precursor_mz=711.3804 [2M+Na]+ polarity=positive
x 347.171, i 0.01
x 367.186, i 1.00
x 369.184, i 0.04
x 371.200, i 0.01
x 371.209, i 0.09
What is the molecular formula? C17H24N6O2. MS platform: Bruker timsTOF Pro 2. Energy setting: 20 eV. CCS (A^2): 254.3.
